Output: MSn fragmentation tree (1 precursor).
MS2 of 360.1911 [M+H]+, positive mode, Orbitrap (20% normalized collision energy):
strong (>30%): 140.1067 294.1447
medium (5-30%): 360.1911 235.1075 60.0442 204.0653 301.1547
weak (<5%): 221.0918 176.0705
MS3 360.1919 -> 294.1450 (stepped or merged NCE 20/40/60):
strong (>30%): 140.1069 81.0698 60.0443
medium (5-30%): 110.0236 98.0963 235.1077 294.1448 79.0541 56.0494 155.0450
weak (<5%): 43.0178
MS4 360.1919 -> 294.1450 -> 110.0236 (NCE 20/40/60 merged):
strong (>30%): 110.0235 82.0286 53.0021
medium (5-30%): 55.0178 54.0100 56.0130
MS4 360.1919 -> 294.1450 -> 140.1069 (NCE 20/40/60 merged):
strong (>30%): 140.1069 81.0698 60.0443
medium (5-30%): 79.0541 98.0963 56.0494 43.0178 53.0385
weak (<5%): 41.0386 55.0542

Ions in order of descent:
C19H26N3O4+ -(C5H6)-> C14H20N3O4+ -(C9H16N2O2)-> C5H4NO2+
C19H26N3O4+ -(C5H6)-> C14H20N3O4+ -(C6H6N2O3)-> C8H14NO+
FORMULA: C19H25N3O4
SMILES: C1(=O)C2C3C=CC(C3)C2C(=O)N1CC(=O)NC1CCC(NC(C)=O)CC1
